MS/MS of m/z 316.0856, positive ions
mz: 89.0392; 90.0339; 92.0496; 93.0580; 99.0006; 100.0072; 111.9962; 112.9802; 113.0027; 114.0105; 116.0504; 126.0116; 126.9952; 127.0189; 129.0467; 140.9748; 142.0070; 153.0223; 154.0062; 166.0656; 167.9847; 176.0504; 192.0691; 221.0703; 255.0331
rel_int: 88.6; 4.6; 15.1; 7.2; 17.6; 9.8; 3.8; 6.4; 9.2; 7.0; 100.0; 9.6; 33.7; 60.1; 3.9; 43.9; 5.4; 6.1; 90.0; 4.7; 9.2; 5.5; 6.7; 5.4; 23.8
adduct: [M+H]+
formula: C16H14ClN3O2
fragments: 255.0331 C14H8ClN2O+; 154.0062 C7H5ClNO+; 126.0116 C6H5ClN+; 116.0504 C8H6N+; 89.0392 C7H5+
smiles: COc1c(NCc2cccc(C#N)c2)cc(Cl)cc1C(N)=O
instrument: Bruker timsTOF Pro 2
collision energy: 60 eV
ccs: 243.8
